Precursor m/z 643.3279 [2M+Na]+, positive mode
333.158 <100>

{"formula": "C19H22N2O2", "fragments": "333.158 C19H22N2NaO2+", "instrument": "Bruker timsTOF Pro 2", "collision_energy": "stepped 20/40/60 eV", "ccs": "265.5"}
